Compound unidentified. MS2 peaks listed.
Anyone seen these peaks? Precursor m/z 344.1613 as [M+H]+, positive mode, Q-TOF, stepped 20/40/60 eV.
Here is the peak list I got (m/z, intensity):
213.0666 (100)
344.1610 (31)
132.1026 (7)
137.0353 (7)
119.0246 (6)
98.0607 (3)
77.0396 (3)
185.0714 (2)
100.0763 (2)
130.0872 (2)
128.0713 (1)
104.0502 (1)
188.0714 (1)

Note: [M+H]+ assumed; M = 344.1613 - 1.0073 = 343.1540 Da.
We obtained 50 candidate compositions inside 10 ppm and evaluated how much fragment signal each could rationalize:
C9H23FN7O4P +2.1 ppm, 88%
C18H21N3O4 +2.4 ppm, 96%
C14H25F3NO3P +4.7 ppm, 89%
C11H18FN9O3 +6.9 ppm, 98%
Rather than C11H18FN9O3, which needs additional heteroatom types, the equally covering C18H21N3O4 is selected (+2.4 ppm, RDBE 10).
Peak-by-peak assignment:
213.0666 C12H9N2O2+, loss of C6H13NO2
137.0353 C6H5N2O2+, loss of C12H17NO2
132.1026 C6H14NO2+, loss of C12H8N2O2
119.0246 C6H3N2O+, loss of C12H19NO3
98.0607 C5H8NO+, loss of C13H14N2O3
77.0396 C6H5+, loss of C12H17N3O4; phenyl
Substructures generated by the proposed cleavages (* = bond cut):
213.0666 *C(=O)Nc1ccnc(Oc2ccccc2)c1
137.0353 *Oc1cc(NC(*)=O)ccn1
132.1026 *N1CCOCC1COC
119.0246 *C(=O)Nc1ccnc(*)c1
Confirmed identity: 3-(methoxymethyl)-N-(2-phenoxypyridin-4-yl)morpholine-4-carboxamide, C18H21N3O4, COCC1COCCN1C(=O)Nc1ccnc(Oc2ccccc2)c1
